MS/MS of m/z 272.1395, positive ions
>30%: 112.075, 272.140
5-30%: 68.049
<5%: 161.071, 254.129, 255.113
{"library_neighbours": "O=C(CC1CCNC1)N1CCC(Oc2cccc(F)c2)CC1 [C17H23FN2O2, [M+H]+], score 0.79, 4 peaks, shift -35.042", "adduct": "[M+H]+", "neutral_mass": "271.1321", "candidate_formulas": "C15H17N3O2 (+0.5 ppm), C8H17N9S (-2.0 ppm), C10H20F3N3S (-2.9 ppm), C12H18FN3O3 (-3.7 ppm); 9 CHNOPSFCl formulas within 5 ppm", "formula": "C15H17N3O2", "rdbe": "9", "groups": "amide, secondary amine, benzene ring, pyrrolidine", "smiles": "O=C(CC1CCNC1)Nc1cccc(-c2cnco2)c1", "instrument": "Orbitrap ID-X", "collision_energy": "NCE 20"}
